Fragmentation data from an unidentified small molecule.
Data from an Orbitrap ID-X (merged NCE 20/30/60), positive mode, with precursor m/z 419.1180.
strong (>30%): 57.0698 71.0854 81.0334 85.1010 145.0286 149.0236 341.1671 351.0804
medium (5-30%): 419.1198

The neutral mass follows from [M+H]+ as 419.1180 - 1.0073 = 418.1107 Da.
Of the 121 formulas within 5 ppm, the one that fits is C22H18N4O3S (+1.8 ppm, RDBE 16).
Product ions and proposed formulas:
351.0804 C19H15N2O3S+, loss of C3H4N2
145.0286 C9H5O2+, loss of C13H14N4OS
Assign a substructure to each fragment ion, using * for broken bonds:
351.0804 *CCN(C(=O)c1cc2ccccc2o1)c1nc2ccc(OC)cc2s1
145.0286 *C(=O)c1cc2ccccc2o1
Formula C22H18N4O3S - structure c1c(C(=O)N(CCn2cccn2)c2nc3ccc(OC)cc3s2)oc2ccccc12.
